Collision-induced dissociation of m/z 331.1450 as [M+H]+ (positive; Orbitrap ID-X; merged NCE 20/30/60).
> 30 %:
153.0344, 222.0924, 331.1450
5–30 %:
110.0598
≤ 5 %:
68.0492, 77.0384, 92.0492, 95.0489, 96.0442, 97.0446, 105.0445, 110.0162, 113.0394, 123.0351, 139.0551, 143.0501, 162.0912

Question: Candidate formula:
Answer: C18H19FN2O3
Question: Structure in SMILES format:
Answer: COc1ccc(C(=O)N2CCC(Oc3ccc(C)cn3)C2)cc1F
